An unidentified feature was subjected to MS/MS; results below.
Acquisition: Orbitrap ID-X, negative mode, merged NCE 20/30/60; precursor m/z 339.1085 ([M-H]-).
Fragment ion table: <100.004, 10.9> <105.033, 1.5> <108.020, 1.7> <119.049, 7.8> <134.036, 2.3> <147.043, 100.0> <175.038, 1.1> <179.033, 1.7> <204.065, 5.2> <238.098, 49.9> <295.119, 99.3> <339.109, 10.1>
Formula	C17H16N4O4
Name	Enarodustat
Smiles	O=C(O)CNC(=O)c1c(=O)cc(CCc2ccccc2)n2[nH]cnc12
